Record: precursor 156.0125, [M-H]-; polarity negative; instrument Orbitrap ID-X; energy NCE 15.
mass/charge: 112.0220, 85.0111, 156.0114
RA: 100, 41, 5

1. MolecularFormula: C6H7NO2S
2. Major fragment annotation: 112.0220 C5H6NS-
3. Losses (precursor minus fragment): CO2 (carbon dioxide) to 112.0220
4. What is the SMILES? CCc1ncsc1C(=O)O
